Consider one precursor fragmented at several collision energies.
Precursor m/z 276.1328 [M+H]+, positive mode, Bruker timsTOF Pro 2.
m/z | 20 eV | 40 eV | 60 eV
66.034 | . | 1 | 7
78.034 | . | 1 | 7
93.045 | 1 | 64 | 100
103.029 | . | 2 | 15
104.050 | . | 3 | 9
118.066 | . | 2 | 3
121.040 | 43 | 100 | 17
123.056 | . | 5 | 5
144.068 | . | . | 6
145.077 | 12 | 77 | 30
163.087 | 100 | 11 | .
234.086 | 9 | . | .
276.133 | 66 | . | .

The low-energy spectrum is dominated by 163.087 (C9H11N2O+), the high-energy spectrum by 93.045 (C5H5N2+).
Q: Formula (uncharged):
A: C12H16F3N3O
Q: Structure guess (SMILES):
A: CC(C)Nc1ncccc1C(=O)N(C)CC(F)(F)F
Q: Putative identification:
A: N-methyl-2-[(propan-2-yl)amino]-N-(2,2,2-trifluoroethyl)pyridine-3-carboxamide
